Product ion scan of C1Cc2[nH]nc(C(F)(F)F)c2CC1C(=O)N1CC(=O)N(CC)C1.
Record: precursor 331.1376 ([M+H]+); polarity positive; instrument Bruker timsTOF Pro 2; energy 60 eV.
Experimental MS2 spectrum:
big peaks [> 30 %]: 169.058	189.065
mid-size peaks [5–30 %]: 143.042	91.054	196.069	101.039	120.068	77.038	149.032	142.046	149.049	119.062
small peaks [≤ 5 %]: 141.049	123.035	149.054	105.046
